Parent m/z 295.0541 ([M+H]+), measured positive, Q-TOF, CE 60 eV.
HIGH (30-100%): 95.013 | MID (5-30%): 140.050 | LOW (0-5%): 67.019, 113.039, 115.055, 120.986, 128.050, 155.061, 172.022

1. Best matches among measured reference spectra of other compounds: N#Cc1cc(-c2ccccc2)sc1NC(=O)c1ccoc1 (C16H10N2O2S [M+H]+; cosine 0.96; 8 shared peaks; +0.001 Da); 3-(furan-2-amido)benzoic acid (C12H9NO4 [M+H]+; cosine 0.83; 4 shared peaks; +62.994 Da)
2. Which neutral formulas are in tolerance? C11H13F3N2S2 (-1.4 ppm), C10H9F3N2O5 (+1.6 ppm), C16H10N2O2S (+1.8 ppm), C8H14F3O6P (-4.0 ppm), C8H7ClN10O (-8.4 ppm); 65 CHNOPSFCl formulas within 10 ppm
3. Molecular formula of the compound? C16H10N2O2S
4. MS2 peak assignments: 95.013 C5H3O2+
5. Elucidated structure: c1c(-c2ccccc2)sc(NC(=O)c2ccco2)c1C#N
